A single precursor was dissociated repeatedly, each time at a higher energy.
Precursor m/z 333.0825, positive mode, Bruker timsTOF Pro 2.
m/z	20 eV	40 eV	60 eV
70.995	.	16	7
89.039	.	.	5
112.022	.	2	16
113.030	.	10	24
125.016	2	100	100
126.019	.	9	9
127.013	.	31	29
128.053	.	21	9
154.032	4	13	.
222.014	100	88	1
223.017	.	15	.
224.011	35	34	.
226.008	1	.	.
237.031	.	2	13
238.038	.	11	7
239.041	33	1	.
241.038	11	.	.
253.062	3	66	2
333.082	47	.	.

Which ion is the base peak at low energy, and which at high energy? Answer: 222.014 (C11H9ClNS+) and 125.016 (C7H6Cl+), respectively.
Question: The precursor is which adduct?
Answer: [M+H]+
Question: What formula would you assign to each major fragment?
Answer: 239.041 C11H12ClN2S+, 222.014 C11H9ClNS+, 154.032 C7H8NOS+, 125.016 C7H6Cl+, 113.030 C5H7NS+, 112.022 C5H6NS+
Question: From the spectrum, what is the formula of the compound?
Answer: C17H17ClN2OS
Question: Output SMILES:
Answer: C#CCCCC(=O)NCc1csc(Cc2ccc(Cl)cc2)n1
